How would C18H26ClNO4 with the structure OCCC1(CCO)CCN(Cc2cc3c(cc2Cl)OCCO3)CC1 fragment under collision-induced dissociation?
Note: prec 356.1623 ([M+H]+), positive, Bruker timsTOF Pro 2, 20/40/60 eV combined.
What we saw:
91.055 | 5,
111.000 | 4,
127.031 | 3,
138.996 | 2,
155.026 | 6,
157.005 | 15,
165.011 | 2,
183.021 | 100,
356.163 | 47
